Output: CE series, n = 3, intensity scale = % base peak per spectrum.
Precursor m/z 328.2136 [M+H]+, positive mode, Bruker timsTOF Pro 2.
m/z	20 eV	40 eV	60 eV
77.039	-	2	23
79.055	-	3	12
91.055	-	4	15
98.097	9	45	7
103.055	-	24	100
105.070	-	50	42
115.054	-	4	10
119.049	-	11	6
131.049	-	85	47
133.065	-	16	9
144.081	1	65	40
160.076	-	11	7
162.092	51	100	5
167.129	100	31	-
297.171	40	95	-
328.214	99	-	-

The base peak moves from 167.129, C8H15N4+, at the lowest energy to 103.055, C8H7+, at the highest.
What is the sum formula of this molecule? C18H25N5O
Connectivity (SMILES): CNCCc1ccccc1C(=O)N1CCCC(Cn2cncn2)C1
Compound: methyl[2-(2-{3-[(1H-1,2,4-triazol-1-yl)methyl]piperidine-1-carbonyl}phenyl)ethyl]amine
